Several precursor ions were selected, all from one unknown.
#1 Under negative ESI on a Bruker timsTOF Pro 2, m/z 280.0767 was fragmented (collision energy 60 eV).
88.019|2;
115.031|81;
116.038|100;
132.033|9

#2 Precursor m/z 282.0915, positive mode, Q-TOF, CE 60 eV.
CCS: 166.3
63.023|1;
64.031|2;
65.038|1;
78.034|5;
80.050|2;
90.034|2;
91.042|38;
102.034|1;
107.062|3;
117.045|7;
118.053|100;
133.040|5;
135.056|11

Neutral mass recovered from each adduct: 281.0840 from 280.0767 as [M-H]-, 281.0842 from 282.0915 as [M+H]+.
Question: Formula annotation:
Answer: C12H15N3O3S
Question: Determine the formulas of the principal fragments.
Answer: from the [M-H]- precursor, 116.038 C7H4N2-, 115.031 C7H3N2-
Question: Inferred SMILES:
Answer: CC1CN(S(=O)(=O)c2c[nH]c3ncccc23)CCO1
Question: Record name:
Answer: 2-methyl-4-{1H-pyrrolo[2,3-b]pyridine-3-sulfonyl}morpholine
